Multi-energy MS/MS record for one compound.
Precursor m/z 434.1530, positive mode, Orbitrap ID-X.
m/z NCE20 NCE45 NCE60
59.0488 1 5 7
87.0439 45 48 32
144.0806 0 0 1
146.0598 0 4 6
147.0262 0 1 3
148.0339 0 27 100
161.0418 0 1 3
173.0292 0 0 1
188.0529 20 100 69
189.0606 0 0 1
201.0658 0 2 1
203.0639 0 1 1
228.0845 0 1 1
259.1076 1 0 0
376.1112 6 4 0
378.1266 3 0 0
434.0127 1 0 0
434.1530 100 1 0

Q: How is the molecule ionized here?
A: [M+H]+
Q: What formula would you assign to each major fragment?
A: 188.0529 C11H10NS+, 87.0439 C4H7O2+
Q: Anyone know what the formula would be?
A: C24H23N3O3S
Q: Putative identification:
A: PHT-7.3
Q: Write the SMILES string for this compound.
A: Cc1ccc(-c2csc(Cn3nc(CC4OCCCO4)c4ccccc4c3=O)n2)cc1
